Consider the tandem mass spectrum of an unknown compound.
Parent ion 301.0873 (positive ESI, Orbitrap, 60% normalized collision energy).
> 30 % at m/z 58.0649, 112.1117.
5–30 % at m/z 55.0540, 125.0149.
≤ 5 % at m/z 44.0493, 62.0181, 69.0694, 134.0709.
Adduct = [M+H]+
Neutral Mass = 300.0796
Precursor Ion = C14H19Cl2N2O+
Fragments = 125.0149 C7H6Cl+; 112.1117 C7H14N+; 58.0649 C3H8N+; 55.0540 C4H7+; 44.0493 C2H6N+
Diagnostic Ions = 125.0149 = chlorobenzyl
Formula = C14H18Cl2N2O
Rdbe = 6
Groups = amide; tertiary amine; benzene ring; aryl chloride
Smiles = c1(NC(=O)CN2CCCCCC2)cc(Cl)ccc1Cl
